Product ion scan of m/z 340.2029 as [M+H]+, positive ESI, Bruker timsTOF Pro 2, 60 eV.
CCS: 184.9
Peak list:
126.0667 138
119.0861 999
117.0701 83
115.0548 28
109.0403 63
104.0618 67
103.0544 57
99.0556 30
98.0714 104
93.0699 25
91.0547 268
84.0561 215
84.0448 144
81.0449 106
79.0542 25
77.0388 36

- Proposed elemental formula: C20H25N3O2
- Detected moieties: lactam, benzene ring
- Report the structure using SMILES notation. Cc1ccc(C)c(Cc2nc(C3CC(=O)N(CC4CCC4)C3)no2)c1
